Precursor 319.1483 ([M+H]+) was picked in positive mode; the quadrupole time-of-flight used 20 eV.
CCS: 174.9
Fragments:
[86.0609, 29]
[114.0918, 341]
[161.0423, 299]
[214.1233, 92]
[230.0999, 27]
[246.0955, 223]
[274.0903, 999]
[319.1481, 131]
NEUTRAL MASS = 318.1402
PRECURSOR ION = C17H23N2O2S+
FRAGMENTS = 274.0903 C15H16NO2S+, 246.0955 C14H16NOS+, 114.0918 C6H12NO+
NEUTRAL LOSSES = C2H7N (dimethylamine or ethylamine) to 274.0903
FORMULA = C17H22N2O2S
RDBE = 8
GROUPS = amide, benzene ring, thiazole
SMILES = CCc1sc(=O)n(CCCC(=O)N(C)C)c1-c1ccccc1
